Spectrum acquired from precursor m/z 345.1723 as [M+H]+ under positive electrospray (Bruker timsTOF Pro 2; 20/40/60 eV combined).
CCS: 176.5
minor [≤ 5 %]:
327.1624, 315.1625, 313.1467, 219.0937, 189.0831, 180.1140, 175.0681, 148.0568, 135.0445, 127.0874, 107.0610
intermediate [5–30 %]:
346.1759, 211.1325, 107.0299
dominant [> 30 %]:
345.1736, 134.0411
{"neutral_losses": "CH2O (formaldehyde) to 315.1625, CH4O (methanol) to 313.1467", "formula": "C18H21FN4O2", "groups": "methoxy, secondary amine, nitrile, benzene ring, pyrazole, aryl fluoride", "smiles": "COCCn1cc(C2OCCC2NCc2ccc(F)c(C#N)c2)cn1"}
